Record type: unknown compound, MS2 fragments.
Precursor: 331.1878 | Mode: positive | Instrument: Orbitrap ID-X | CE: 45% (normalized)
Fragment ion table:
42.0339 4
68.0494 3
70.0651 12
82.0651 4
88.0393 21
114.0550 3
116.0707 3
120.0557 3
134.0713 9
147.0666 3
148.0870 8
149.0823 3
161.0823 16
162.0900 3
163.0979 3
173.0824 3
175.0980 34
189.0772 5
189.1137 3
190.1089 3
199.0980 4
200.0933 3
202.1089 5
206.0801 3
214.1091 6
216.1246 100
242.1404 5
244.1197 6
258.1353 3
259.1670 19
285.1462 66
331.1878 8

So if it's [M+H]+, the molecule itself is 331.1878 - 1.0073 = 330.1805 Da.
At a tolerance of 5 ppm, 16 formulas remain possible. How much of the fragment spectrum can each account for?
C16H22N6O2 +0.3 ppm, 100%
C13H23FN6O3 -3.2 ppm, 40%
C14H27N4O3P -4.7 ppm, 40%
Fragments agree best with C16H22N6O2, which has 9 rings plus double bonds and a +0.3 ppm error.
Taking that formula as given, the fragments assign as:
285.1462 C14H17N6O+, loss of ethanol (C2H6O)
259.1670 C13H19N6+, loss of C3H4O2
216.1246 C11H14N5+, loss of C5H9NO2
175.0980 C9H11N4+, loss of C7H12N2O2
161.0823 C8H9N4+, loss of C8H14N2O2
148.0870 C8H10N3+, loss of C8H13N3O2
134.0713 C7H8N3+, loss of C9H15N3O2
88.0393 C3H6NO2+, loss of C13H17N5
70.0651 C4H8N+, loss of C12H15N5O2
Structure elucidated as CCOC(=O)N1CCN(c2nccnc2-n2nc(C)cc2C)CC1; its formula is C16H22N6O2.
